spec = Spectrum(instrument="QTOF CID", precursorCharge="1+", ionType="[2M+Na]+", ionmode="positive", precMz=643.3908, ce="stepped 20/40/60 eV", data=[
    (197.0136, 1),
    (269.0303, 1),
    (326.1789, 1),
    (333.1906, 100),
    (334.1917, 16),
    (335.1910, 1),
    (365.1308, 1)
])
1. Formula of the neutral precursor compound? C15H26N4O3
